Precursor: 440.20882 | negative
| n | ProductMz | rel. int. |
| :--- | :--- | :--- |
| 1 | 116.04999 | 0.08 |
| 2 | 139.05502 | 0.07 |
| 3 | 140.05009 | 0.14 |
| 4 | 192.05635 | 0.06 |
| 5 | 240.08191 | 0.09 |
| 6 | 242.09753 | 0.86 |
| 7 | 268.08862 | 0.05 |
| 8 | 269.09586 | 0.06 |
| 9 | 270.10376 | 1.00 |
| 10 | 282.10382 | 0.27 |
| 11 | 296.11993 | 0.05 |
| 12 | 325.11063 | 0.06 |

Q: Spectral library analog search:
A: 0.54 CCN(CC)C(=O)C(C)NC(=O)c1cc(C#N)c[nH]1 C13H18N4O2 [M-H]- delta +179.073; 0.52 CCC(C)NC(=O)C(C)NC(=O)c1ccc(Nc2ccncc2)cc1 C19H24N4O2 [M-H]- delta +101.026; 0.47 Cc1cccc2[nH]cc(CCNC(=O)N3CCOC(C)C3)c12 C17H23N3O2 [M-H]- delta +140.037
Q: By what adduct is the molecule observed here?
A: [M-H]-
Q: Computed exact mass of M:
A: 441.2165
Q: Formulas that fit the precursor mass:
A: C22H32FNO7 (-0.4 ppm), C18H37ClFN5S2 (-0.4 ppm), C26H27N5O2 (-0.9 ppm), C23H33F2NO3S (+2.7 ppm), C24H32N3O3P (-4.6 ppm); 50 CHNOPSFCl formulas within 5 ppm
Q: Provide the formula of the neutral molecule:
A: C26H27N5O2
Q: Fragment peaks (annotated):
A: 282.10382 C19H12N3-, 270.10376 C18H12N3-, 268.08862 C18H10N3-, 192.05635 C12H6N3-
Q: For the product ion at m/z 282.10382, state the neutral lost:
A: C7H14N2O2
Q: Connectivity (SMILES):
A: O=C(NCCCN1CCOCC1)c1cc(-c2ccccc2)nc2n[nH]c(-c3ccccc3)c12
Q: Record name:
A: N-[3-(MORPHOLIN-4-YL)PROPYL]-3,6-DIPHENYL-2H-PYRAZOLO[3,4-B]PYRIDINE-4-CARBOXAMIDE
Q: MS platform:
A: Orbitrap ID-X
Q: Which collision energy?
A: NCE 75%
